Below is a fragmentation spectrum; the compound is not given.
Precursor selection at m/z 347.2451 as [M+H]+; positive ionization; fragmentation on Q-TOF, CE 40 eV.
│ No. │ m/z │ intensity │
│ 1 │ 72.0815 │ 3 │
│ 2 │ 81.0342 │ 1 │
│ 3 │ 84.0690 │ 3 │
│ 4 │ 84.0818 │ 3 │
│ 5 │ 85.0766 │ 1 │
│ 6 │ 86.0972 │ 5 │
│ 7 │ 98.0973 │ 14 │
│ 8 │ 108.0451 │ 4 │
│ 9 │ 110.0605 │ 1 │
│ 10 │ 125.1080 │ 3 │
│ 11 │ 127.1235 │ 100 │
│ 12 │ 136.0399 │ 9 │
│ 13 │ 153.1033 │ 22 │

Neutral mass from [M+H]+: 347.2451 - 1.0073 = 346.2378 Da.
Of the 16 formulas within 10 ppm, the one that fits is C19H30N4O2 (+2.7 ppm, RDBE 7).
Observed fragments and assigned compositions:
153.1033 C8H13N2O+, loss of C11H18N2O
136.0399 C7H6NO2+, loss of C12H25N3
127.1235 C7H15N2+, loss of C12H16N2O2
98.0973 C6H12N+, loss of C13H19N3O2
86.0972 C5H12N+, loss of C14H19N3O2
Substructure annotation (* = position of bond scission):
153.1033 *C(=O)N1CCN(C2CC2)CC1
136.0399 *C(=O)NCC(*)c1ccco1
127.1235 *N1CCN(C2CC2)CC1
86.0972 *N1CCCCC1
The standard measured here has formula C19H30N4O2 and structure O=C(NCC(c1ccco1)N1CCCCC1)N1CCN(C2CC2)CC1.
